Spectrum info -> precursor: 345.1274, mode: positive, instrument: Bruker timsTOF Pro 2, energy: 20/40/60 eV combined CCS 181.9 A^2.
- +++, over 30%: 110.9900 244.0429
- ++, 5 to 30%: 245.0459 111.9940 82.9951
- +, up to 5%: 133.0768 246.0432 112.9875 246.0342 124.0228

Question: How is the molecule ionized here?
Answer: [M+H]+
Question: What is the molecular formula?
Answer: C18H20N2O3S
Question: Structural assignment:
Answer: CN(C(=O)c1cccs1)c1ccccc1C(=O)NC1CCOCC1
